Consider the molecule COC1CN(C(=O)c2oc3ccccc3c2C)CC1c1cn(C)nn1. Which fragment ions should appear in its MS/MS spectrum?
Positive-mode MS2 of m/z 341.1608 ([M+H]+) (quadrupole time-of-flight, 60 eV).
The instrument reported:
mass, RelativeIntensity [%]
103.0546, 100
159.0446, 89
77.0384, 40
131.0497, 13
115.0545, 13
94.0656, 9
102.0466, 5
108.0815, 4
Ion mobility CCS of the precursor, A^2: 180.7
